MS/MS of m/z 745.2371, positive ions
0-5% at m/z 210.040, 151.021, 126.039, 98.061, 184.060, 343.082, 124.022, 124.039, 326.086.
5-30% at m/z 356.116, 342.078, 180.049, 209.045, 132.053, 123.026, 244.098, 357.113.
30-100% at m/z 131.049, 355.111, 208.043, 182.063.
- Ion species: [2M+H]+
- What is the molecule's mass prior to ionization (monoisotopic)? 372.1144
- State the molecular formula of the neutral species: C19H20N2O4S
- Best-matching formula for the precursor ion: C38H41N4O8S2+
- Fragment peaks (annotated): 355.111 C19H19N2O3S+, 208.043 C10H10NO2S+, 182.063 C9H12NOS+, 180.049 C9H10NOS+, 131.049 C9H7O+
- Candidate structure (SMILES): CN1C(=O)CC(C(=O)NCCc2ccc(C(=O)O)cc2)C1c1cccs1
- Compound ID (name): 4-(2-{[1-methyl-5-oxo-2-(thiophen-2-yl)pyrrolidin-3-yl]formamido}ethyl)benzoic acid
- Instrument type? Bruker timsTOF Pro 2
- Which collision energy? 60 eV
- CCS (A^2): 258.5
